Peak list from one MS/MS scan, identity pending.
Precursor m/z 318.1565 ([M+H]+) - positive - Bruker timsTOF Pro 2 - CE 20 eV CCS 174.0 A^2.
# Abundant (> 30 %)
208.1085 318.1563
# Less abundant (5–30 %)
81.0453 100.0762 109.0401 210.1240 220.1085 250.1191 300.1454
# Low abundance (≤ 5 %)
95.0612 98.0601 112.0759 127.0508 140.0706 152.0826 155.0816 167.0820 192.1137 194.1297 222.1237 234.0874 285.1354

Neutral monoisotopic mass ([M+H]+): 318.1565 - 1.0073 = 317.1492 Da
Searched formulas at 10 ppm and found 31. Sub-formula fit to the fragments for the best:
C15H19N5O3 +1.4 ppm, 100%
C12H20FN5O4 -2.2 ppm, 91%
C10H20ClN9O +4.1 ppm, 100%
C9H20N9O2P +4.6 ppm, 100%
C13H18F3N5O +9.1 ppm, 100%
Fragment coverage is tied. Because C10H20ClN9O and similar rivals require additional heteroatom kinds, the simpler C15H19N5O3 is chosen (+1.4 ppm; RDBE 9).
How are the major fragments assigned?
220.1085 C11H14N3O2+, loss of C4H6N2O
210.1240 C10H16N3O2+, loss of C5H4N2O
208.1085 C10H14N3O2+, loss of C5H6N2O
100.0762 C5H10NO+, loss of C10H10N4O2; methylene-morpholinium
81.0453 C4H5N2+, loss of C11H15N3O3
The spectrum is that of 1-[(2R,3S)-3-(3-cyclopropyl-1,2,4-oxadiazol-5-yl)-2-methylmorpholin-4-yl]-2-(1H-pyrazol-1-yl)ethan-1-one, C15H19N5O3, SMILES CC1OCCN(C(=O)Cn2cccn2)C1c1nc(C2CC2)no1.
